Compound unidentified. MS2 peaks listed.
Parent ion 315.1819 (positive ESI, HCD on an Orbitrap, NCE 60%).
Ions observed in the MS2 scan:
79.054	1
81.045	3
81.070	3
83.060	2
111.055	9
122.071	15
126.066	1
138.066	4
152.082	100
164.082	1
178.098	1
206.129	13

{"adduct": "[M+H]+", "formula": "C17H22N4O2", "smiles": "COc1nccnc1N1CCCC(COc2ccnc(C)c2)C1"}
